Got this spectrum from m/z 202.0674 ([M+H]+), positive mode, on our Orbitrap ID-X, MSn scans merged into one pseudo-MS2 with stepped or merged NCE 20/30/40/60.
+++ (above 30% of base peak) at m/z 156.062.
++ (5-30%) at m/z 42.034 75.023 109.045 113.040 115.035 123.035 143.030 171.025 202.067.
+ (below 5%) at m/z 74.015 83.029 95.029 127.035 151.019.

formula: C9H9F2NO2
fragments: 156.062 C8H8F2N+; 143.030 C7H5F2O+; 115.035 C6H5F2+; 75.023 C6H3+; 42.034 C2H4N+
diagnostic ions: 109.045 = fluorobenzyl
smiles: CNC(C(=O)O)c1cc(F)ccc1F
